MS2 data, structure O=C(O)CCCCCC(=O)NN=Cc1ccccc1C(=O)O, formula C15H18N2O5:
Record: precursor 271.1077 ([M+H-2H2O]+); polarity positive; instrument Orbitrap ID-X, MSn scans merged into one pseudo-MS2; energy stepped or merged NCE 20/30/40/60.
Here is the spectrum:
MZ = 147.0552,130.0400,90.0464,120.0444,102.0338,271.1079,130.0287,173.0348,89.0382,132.0442,118.0413,133.0286,104.0492,227.1183,75.0229,65.0386
intensity = 100,17,15,15,14,13,13,13,12,11,11,11,10,10,9,8
ion = C8H7N2O+,-,C7H6+,C7H6NO+,C7H4N+,C15H15N2O3+,C8H4NO+,C9H5N2O2+,C7H5+,C8H6NO+,-,C8H5O2+,C7H6N+,C14H15N2O+,C6H3+,C5H5+
